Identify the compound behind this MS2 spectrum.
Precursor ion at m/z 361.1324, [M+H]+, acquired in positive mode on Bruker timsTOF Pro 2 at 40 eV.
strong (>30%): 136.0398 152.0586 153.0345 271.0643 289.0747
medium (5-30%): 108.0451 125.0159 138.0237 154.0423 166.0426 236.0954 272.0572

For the [M+H]+ case the neutral comes to 361.1324 - 1.0073 = 360.1251 Da.
For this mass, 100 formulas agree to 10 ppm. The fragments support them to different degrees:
C15H14F2N8O -2.1 ppm, 95%
C19H21ClN2O3 +2.9 ppm, 95%
C18H21N2O4P +3.4 ppm, 95%
C17H18ClFN6 -4.0 ppm, 88%
No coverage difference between C19H21ClN2O3 and C15H14F2N8O was observed; formula = C19H21ClN2O3 (+2.9 ppm, RDBE 10).
Assigned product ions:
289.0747 C15H14ClN2O2+, loss of C4H8O
271.0643 C15H12ClN2O+, loss of C4H10O2
154.0423 C8H9ClN+, loss of C11H13NO3
152.0586 C7H8N2O2+, loss of C12H14ClO
136.0398 C7H6NO2+, loss of C12H16ClNO
Everything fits CC1(C)COC(c2cccc(Cl)c2)CN1Cc1ncccc1C(=O)O, a C19H21ClN2O3 molecule.
Stereoisomers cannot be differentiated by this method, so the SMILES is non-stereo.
